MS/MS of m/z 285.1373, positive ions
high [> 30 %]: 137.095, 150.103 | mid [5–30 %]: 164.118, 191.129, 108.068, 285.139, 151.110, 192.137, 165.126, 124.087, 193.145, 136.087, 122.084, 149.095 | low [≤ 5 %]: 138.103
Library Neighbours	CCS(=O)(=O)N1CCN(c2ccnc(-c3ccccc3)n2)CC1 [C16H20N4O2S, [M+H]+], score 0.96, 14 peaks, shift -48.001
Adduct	[M+H]+
Formula	C12H20N4O2S
Fragments	191.129 C10H15N4+; 164.118 C9H14N3+; 150.103 C8H12N3+; 137.095 C7H11N3+; 108.068 C6H8N2+
Smiles	CCS(=O)(=O)N1CCN(c2cc(C)nc(C)n2)CC1
Instrument	Orbitrap ID-X
Collision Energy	45% (normalized)
